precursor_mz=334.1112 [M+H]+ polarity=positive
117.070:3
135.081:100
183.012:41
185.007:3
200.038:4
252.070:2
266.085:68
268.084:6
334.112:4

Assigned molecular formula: C17H19NO4S. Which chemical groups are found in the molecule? amide, sulfone, benzene ring, piperidine, furan. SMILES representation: c1ccc(C(=O)N2CCCCC2c2ccco2)cc1S(C)(=O)=O. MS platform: Bruker timsTOF Pro 2. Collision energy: 20 eV. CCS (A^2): 177.8.
